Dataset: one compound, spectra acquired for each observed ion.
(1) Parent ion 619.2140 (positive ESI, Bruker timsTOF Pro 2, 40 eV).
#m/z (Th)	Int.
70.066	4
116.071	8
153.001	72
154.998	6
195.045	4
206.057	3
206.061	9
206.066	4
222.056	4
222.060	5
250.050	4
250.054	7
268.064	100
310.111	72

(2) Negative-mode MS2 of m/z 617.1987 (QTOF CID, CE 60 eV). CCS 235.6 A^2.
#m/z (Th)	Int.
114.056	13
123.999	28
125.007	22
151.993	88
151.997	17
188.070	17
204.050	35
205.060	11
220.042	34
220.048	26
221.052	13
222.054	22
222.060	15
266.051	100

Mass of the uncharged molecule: 309.1034 from 619.2140 as [2M+H]+, 309.1030 from 617.1987 as [2M-H]-.
formula	C15H19NO4S
fragments	from the [2M-H]- precursor, 266.051 C12H12NO4S-, 204.050 C11H10NOS-, 151.993 C7H4O2S-, 125.007 C6H5OS-, 123.999 C6H4OS-
smiles	CC(C)S(=O)c1ccc(C(=O)N2CCCC2C(=O)O)cc1
